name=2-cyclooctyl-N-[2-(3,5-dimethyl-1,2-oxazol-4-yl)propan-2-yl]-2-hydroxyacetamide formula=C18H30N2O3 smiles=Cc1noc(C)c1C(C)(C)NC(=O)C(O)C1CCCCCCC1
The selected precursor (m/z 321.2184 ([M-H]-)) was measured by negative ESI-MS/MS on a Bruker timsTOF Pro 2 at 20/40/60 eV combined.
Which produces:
96.046 98 C5H6NO-
139.113 296 C9H15O-
184.135 939 C10H18NO2-
224.165 40 C13H22NO2-
321.219 999 C18H29N2O3-
